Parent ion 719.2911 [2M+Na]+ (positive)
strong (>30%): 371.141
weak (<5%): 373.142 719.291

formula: C18H24N2O3S
precursor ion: C36H48N4NaO6S2+
rdbe: 8
instrument: Bruker timsTOF Pro 2
collision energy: 20 eV
ccs: 267.4
